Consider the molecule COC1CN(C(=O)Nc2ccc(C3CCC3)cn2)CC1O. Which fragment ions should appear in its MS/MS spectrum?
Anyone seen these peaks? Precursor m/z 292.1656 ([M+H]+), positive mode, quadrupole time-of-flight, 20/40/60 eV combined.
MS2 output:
s (over 30%): 292.1661 [C15H22N3O3+] / 147.0558 [C8H7N2O+] / 175.0872 [C10H11N2O+] / 118.0866 [C5H12NO2+] / 104.0496 [C7H6N+] | m (5 to 30%): 68.0496 [C4H6N+] / 86.0601 [C4H8NO+] / 78.0343 [C5H4N+] / 100.0394 [C4H6NO2+] | w (up to 5%): 77.0386 / 264.1337 [C13H18N3O3+] / 144.0660 [C6H10NO3+]
